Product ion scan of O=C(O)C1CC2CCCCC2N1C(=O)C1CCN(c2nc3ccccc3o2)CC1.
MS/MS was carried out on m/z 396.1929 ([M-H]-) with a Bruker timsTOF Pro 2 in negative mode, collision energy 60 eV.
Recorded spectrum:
s, above 30% of base peak at m/z 132.0330 [C7H4N2O-], 133.0406 [C7H5N2O-], 168.1029 [C9H14NO2-].
m, 5-30% at m/z 118.0311 [C7H4NO-].
w, below 5% at m/z 92.0507 [C6H6N-], 107.0368, 122.0976 [C8H12N-], 158.0612 [C10H8NO-], 159.0573 [C9H7N2O-], 199.0849, 201.1028 [C12H13N2O-].
Collision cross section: 206.9
